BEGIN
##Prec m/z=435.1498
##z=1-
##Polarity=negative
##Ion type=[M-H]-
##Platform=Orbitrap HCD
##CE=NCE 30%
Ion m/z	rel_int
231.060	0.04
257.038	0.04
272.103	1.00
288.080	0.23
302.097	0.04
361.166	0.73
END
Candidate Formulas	C24H30Cl2O3 (-0.3 ppm), C23H24N4O3S (+0.4 ppm), C19H27ClF2N2O5 (-1.3 ppm), C18H25ClN8OS (+2.3 ppm); 108 CHNOPSFCl formulas within 5 ppm
Formula	C23H24N4O3S
Groups	amide, thioether, benzene ring, pyrimidine
Smiles	c1cc(C)c(C)cc1NC(=O)c1cnc(SCC(=O)NCc2ccccc2)n(C)c1=O
